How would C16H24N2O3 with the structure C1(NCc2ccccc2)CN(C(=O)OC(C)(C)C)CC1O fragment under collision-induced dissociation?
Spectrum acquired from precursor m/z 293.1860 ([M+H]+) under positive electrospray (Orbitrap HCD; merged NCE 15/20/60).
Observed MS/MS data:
M/Z | INTENSITY | ion
:-: | :-: | :-:
57.0700 | 3 | C4H9+
91.0543 | 100 | C7H7+
176.1070 | 2 | C11H14NO+
193.1334 | 35 | C11H17N2O+
237.1234 | 45 | C12H17N2O3+
